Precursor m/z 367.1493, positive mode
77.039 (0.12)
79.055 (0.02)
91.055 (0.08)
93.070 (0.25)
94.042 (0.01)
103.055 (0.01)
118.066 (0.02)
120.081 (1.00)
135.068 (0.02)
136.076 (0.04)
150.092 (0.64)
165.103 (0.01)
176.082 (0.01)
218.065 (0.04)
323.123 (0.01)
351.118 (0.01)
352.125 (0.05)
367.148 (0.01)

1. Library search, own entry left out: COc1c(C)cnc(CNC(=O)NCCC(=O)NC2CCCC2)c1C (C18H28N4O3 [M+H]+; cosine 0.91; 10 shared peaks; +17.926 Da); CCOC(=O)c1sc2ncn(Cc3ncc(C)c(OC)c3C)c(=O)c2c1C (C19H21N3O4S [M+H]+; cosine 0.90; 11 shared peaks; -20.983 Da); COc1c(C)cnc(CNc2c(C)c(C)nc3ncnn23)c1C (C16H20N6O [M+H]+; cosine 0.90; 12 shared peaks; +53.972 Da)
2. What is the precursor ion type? [M+H]+
3. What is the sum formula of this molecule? C16H17F3N6O
4. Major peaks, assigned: 150.092 C9H12NO+, 120.081 C8H10N+, 91.055 C7H7+
5. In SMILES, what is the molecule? COc1c(C)cnc(CN(C)c2cc(C(F)(F)F)nc3ncnn23)c1C
6. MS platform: Bruker timsTOF Pro 2
7. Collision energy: 40 eV
8. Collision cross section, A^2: 183.9
